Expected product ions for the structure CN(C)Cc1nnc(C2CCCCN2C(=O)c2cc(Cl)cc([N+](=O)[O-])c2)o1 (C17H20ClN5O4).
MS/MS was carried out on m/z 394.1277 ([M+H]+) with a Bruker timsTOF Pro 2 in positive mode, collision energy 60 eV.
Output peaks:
[58.065]=2 C3H8N+,[109.993]=32 C6H3Cl+,[125.986]=3,[137.987]=90,[165.089]=3,[183.981]=100 C7H3ClNO3+
